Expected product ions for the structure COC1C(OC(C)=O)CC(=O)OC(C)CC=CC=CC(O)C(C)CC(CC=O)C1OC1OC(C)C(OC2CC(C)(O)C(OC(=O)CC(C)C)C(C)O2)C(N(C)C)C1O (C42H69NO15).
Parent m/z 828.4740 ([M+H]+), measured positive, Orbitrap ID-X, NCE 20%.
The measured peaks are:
[83.0489: 5, 109.0646: 47, 132.1016: 2, 156.1016: 3, 174.1124: 100, 211.1323: 2, 229.1434: 42, 402.2487: 3, 600.3366: 3, 828.4705: 5]
